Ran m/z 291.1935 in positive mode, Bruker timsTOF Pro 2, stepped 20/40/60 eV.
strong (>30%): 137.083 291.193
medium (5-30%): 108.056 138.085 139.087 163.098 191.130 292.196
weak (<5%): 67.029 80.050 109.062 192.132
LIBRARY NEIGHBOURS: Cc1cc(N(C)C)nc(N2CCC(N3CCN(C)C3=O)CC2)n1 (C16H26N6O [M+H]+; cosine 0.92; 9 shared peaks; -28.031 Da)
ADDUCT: [M+H]+
FORMULA: C14H22N6O
FRAGMENTS: 191.130 C10H15N4+, 163.098 C8H11N4+, 139.087 C7H11N2O+, 137.083 C6H9N4+, 108.056 C5H6N3+
SMILES: N1(C)CCN(C2CCN(c3cc(C)nc(N)n3)CC2)C1=O
NAME: 1-[1-(2-amino-6-methylpyrimidin-4-yl)piperidin-4-yl]-3-methylimidazolidin-2-one
